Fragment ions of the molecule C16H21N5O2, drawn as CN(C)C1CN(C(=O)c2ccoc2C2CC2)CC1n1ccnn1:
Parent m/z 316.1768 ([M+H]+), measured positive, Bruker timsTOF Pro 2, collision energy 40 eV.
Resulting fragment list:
<pre>
- 77.0391 | 31 [C6H5+]
- 79.0546 | 36 [C6H7+]
- 95.0607 | 3 [C5H7N2+]
- 96.0686 | 3 [C5H8N2+]
- 107.0494 | 100 [C7H7O+]
- 108.0685 | 2 [C6H8N2+]
- 109.0757 | 5 [C6H9N2+]
- 121.0285 | 2 [C7H5O2+]
- 135.0444 | 33 [C8H7O2+]
- 137.0598 | 2 [C8H9O2+]
</pre>
Ion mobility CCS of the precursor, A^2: 175.5
